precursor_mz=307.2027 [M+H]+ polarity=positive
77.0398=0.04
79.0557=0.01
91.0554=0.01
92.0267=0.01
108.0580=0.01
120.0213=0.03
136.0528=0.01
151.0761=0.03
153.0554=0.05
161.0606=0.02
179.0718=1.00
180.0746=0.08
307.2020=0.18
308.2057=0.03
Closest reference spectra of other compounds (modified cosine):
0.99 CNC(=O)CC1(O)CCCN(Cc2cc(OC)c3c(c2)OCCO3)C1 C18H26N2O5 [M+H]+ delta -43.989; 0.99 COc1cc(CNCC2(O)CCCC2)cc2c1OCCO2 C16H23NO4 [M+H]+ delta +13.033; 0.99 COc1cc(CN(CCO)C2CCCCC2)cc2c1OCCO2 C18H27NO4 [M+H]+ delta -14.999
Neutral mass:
306.1943
What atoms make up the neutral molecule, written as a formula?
C17H26N2O3
SMILES:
COc1cc(CNCC2CCCN(C)C2)cc2c1OCCO2
MS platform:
Bruker timsTOF Pro 2
Which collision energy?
stepped 20/40/60 eV
